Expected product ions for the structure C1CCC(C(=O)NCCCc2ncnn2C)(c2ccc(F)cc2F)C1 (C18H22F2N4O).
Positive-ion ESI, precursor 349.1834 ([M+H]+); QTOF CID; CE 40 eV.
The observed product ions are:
124.0872 18
127.0358 100
181.0827 53
Ion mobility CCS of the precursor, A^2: 182.8
